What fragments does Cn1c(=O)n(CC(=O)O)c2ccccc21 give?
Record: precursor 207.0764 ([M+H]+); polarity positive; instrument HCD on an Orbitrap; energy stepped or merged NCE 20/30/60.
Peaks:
> 65.038 99
> 92.049 327
> 118.052 30 (C7H6N2+)
> 133.076 347 (C8H9N2+)
> 161.071 1000 (C9H9N2O+)
> 207.077 77 (C10H11N2O3+)
